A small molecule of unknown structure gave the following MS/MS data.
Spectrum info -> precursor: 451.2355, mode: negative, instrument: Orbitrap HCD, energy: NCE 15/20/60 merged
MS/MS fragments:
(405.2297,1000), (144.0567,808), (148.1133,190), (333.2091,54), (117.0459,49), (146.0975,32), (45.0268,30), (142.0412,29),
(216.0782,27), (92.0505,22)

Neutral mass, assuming [M+HCOO]-: 451.2355 - 44.9982 = 406.2373 Da.
Formula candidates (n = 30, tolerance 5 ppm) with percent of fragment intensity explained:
C17H30N10S -0.7 ppm, 96%
C24H30N4O2 +1.0 ppm, 99%
C19H31ClN8 +3.1 ppm, 96%
The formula C24H30N4O2 best accounts for the observed fragments, at +1.0 ppm and RDBE 12.
Peak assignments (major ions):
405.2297 C24H29N4O2-, loss of formic acid from the adduct (CH2O2)
333.2091 C21H25N4-, loss of C4H6O4
148.1133 C10H14N-, loss of C15H17N3O4
146.0975 C10H12N-, loss of C15H19N3O4
144.0567 C8H6N3-, loss of C17H25NO4
Taken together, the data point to CCCCN(CCCNc1nc(C(=O)OCC)nc2ccccc12)c1ccccc1 (C24H30N4O2).
